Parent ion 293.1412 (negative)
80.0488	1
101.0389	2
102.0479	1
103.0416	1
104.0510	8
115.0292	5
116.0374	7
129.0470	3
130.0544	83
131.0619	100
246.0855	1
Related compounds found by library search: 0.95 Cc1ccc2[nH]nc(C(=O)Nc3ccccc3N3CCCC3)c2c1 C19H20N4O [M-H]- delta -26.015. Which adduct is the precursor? [M-H]-. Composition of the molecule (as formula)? C17H18N4O. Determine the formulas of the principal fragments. 131.0619 C8H7N2-, 130.0544 C8H6N2-, 116.0374 C7H4N2-, 115.0292 C7H3N2-, 104.0510 C7H6N-. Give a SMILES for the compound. Cc1ccc2[nH]nc(C(=O)Nc3ccccc3N(C)C)c2c1. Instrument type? Bruker timsTOF Pro 2. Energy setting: 60 eV. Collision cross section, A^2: 177.3.
